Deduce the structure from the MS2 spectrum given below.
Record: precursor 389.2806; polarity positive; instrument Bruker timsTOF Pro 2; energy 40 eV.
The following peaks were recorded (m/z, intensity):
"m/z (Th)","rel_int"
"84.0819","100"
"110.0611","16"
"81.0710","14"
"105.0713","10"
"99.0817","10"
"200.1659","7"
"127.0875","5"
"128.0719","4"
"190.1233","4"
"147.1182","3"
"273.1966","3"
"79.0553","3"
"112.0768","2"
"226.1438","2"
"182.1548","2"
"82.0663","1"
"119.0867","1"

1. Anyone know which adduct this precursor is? [M+H]+
2. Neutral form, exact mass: 388.2726
3. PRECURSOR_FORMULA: C23H37N2O3+
4. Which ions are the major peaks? 200.1659 C11H22NO2+, 128.0719 C6H10NO2+, 127.0875 C6H11N2O+, 110.0611 C6H8NO+, 105.0713 C8H9+, 99.0817 C6H11O+, 84.0819 C5H10N+, 81.0710 C6H9+
5. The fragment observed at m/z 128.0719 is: C6H10NO2+
6. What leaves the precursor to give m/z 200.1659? C12H15NO
7. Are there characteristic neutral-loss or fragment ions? 84.0819 = tetrahydropyridinium (piperidine type)
8. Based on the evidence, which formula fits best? C23H36N2O3
9. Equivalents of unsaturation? 7
10. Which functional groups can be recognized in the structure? urea, benzene ring, piperidine
11. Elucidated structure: Cc1ccc(C(C)(C)CNC(=O)N2CCC(OCC3CCCCO3)CC2)cc1
